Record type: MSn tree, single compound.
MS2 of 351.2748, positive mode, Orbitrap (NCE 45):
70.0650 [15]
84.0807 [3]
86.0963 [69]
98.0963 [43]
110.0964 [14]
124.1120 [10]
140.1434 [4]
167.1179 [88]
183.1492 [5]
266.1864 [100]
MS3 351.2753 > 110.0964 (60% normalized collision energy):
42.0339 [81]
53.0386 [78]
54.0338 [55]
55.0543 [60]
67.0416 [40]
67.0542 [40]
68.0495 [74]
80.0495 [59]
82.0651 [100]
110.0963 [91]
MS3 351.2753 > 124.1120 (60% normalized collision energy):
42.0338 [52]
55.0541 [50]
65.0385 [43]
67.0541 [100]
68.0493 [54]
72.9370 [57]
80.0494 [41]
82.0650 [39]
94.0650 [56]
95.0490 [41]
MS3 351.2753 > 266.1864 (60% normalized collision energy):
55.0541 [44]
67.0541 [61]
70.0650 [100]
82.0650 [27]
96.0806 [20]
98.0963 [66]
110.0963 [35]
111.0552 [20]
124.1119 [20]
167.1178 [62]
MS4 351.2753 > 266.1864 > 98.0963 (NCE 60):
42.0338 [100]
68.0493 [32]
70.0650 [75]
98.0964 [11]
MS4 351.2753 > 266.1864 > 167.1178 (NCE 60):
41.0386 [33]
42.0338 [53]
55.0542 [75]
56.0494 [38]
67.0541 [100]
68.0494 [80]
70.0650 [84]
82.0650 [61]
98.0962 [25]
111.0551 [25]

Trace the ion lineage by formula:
C19H35N4O2+ -(C12H23N3O2)-> C7H12N+
C19H35N4O2+ -(C11H21N3O2)-> C8H14N+
C19H35N4O2+ -(C5H11N)-> C14H24N3O2+ -(C8H12N2O2)-> C6H12N+
C19H35N4O2+ -(C5H11N)-> C14H24N3O2+ -(C5H9NO)-> C9H15N2O+
{"adduct": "[M+H]+", "formula": "C19H34N4O2", "smiles": "CN1C2CCC1CN(C(=O)C(=O)NCC(C)(C)N1CCCCC1)CC2"}
